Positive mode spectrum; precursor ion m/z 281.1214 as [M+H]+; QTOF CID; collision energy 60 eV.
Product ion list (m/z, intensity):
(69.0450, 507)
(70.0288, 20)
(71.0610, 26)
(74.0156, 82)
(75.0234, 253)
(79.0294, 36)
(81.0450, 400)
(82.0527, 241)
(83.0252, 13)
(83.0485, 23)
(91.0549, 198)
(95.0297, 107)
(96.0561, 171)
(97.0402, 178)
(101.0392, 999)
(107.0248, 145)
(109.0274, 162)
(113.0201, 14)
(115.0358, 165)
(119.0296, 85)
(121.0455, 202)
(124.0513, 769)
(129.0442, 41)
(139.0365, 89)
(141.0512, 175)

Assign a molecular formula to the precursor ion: C13H15F2N4O+. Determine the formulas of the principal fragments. 124.0513 C5H6N3O+, 81.0450 C4H5N2+, 69.0450 C3H5N2+. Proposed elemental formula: C13H14F2N4O. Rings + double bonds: 8. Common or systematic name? 1-[1-(3,4-difluorophenyl)ethyl]-3-(1-methyl-1H-pyrazol-4-yl)urea. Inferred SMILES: CC(NC(=O)Nc1cnn(C)c1)c1ccc(F)c(F)c1.
